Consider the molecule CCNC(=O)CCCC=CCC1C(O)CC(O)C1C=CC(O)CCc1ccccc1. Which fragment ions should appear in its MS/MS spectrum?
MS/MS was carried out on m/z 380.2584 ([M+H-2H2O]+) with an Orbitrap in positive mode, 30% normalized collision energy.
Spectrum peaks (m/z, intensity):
46.0650 100
72.0442 15
91.0540 80
105.0696 34
114.0910 25
117.0697 58
128.1067 17
129.0697 22
131.0854 66
143.0856 33
145.1010 18
157.1012 18
169.1015 19
171.1169 30
185.0958 15
187.1116 15
195.1172 14
199.1117 15
275.1805 33
317.1908 17
